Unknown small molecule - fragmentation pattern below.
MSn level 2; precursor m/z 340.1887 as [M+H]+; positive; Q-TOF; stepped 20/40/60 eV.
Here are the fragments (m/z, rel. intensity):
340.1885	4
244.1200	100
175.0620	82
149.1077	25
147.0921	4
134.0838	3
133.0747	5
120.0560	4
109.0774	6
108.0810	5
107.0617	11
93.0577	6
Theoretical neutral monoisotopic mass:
339.1808
The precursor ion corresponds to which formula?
C17H22N7O+
Fragment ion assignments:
244.1200 C12H14N5O+, 175.0620 C8H7N4O+, 149.1077 C9H13N2+
m/z 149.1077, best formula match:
C9H13N2+
Going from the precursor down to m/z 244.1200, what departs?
C5H8N2
What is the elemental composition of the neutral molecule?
C17H21N7O
Sum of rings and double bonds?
11
What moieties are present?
amide, pyrrolidine, pyrazole, pyrimidine
Annotated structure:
Cc1cc(C)n2nc(C(=O)N3CCCC3c3cn(C)nc3C)nc2n1
